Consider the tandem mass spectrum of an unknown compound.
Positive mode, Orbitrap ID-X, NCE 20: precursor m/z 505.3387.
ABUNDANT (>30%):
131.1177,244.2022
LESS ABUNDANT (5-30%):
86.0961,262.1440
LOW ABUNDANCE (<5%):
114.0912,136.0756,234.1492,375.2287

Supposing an [M+H]+ ion, M works out to 505.3387 - 1.0073 = 504.3314 Da.
The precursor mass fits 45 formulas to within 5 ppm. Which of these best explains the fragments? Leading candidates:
C18H46FN8O5P +0.3 ppm, 98%
C27H44N4O5 +0.5 ppm, 100%
C20H44N10O3S -0.9 ppm, 98%
C25H46F2N4O2S +0.9 ppm, 100%
Rather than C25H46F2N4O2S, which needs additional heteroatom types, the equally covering C27H44N4O5 is selected (+0.5 ppm, RDBE 8).
Here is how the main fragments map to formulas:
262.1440 C15H20NO3+, loss of C12H25N3O2
244.2022 C12H26N3O2+, loss of C15H19NO3
131.1177 C6H15N2O+, loss of C21H30N2O4
114.0912 C6H12NO+, loss of C21H33N3O4
86.0961 C5H12N+, loss of C22H33N3O5; leucine/isoleucine immonium
Fragment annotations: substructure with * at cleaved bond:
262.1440 *C(=O)C(Cc1ccc(O)cc1)NC(=O)CCCCC
244.2022 *NC(C(=O)NCCCCCC(N)=O)C(C)CC
131.1177 *NCCCCCC(N)=O
Record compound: dihexa [C27H44N4O5] CCCCCC(=O)NC(Cc1ccc(O)cc1)C(=O)NC(C(=O)NCCCCCC(N)=O)C(C)CC
